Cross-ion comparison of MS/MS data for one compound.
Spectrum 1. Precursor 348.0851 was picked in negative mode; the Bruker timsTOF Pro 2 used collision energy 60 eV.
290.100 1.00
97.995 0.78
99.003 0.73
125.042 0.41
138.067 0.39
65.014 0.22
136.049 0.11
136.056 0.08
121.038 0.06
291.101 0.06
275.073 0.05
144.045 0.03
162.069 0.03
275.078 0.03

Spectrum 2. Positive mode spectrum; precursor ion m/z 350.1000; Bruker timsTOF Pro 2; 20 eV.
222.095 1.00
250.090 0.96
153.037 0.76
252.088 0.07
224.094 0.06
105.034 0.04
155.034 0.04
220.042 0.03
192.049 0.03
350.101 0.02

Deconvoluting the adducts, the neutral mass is 349.0924 from 348.0851 as [M-H]-, 349.0927 from 350.1000 as [M+H]+.
State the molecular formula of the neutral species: C16H19N3O2S2. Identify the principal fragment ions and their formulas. from the [M-H]- precursor, 125.042 C7H9S-, 99.003 C3H3N2S-, 97.995 C3H2N2S-. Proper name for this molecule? 1-(5-ethyl-4-methylthiophene-2-carbonyl)-N-(1,3-thiazol-2-yl)pyrrolidine-2-carboxamide. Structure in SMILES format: N1(C(=O)c2cc(C)c(CC)s2)CCCC1C(=O)Nc1nccs1.
